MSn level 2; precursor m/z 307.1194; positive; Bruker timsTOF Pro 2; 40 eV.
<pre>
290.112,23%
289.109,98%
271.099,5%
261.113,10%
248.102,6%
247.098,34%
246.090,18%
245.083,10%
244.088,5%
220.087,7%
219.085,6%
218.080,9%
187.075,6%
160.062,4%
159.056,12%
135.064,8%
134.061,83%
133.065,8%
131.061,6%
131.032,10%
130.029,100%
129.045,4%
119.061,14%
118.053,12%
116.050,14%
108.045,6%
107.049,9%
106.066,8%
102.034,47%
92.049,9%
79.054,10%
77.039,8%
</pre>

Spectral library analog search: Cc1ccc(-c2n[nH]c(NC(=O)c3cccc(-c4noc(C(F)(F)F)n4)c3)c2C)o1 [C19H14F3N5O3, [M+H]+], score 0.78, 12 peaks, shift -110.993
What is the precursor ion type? [M+H]+
Identify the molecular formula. C17H14N4O2
Determine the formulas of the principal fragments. 289.109 C17H13N4O+, 130.029 C8H4NO+, 102.034 C7H4N+
Contained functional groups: amide; nitrile; benzene ring; furan; pyrazole
Annotation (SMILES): Cc1ccc(-c2n[nH]c(NC(=O)c3cccc(C#N)c3)c2C)o1
Identity: 3-cyano-N-[4-methyl-3-(5-methylfuran-2-yl)-1H-pyrazol-5-yl]benzamide
